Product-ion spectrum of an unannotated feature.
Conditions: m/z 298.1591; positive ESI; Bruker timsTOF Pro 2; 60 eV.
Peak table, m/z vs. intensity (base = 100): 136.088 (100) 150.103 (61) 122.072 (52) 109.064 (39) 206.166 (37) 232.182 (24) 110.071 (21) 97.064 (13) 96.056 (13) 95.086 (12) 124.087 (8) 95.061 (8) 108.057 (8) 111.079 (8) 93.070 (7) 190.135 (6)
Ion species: [M+H]+
Chemical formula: C14H23N3O2S
Report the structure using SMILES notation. O=S1(=O)CCc2nnc(CCC3CCCCC3)n2CC1
